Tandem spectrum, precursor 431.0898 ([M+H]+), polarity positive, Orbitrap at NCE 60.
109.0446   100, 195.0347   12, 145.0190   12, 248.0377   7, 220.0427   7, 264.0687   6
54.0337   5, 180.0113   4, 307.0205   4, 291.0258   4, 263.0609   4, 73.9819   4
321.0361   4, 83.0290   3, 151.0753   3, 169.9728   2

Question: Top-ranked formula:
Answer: C21H19FN2O3S2
Question: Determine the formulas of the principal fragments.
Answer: 307.0205 C13H11N2O3S2+, 291.0258 C13H11N2O2S2+, 109.0446 C7H6F+
Question: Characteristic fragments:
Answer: 109.0446 = fluorobenzyl
Question: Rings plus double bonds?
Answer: 13
Question: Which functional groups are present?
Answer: methoxy, thioether, benzene ring, pyrimidine, aryl fluoride
Question: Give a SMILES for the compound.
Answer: COc1ccc(-n2c(SCc3ccccc3F)nc3c(c2=O)SCC3)cc1OC
